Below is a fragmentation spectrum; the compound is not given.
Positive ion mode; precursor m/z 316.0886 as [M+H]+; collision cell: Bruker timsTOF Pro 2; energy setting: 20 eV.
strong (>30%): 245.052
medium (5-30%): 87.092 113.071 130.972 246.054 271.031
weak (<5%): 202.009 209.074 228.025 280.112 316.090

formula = C13H18ClN3O2S
smiles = CCNC(=O)N1CCN(C(=O)Cc2ccc(Cl)s2)CC1
